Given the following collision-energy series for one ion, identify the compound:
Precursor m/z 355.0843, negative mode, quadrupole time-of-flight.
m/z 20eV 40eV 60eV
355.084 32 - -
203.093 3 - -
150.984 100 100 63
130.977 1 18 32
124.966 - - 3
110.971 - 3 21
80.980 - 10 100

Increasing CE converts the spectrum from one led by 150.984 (C5H2F3S-) to one led by 80.980 (C4HS-).
Question: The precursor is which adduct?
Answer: [M-H]-
Question: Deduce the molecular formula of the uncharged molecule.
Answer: C15H15F3N4OS
Question: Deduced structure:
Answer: O=C(NCC1CCCN1c1cccnn1)c1cscc1C(F)(F)F
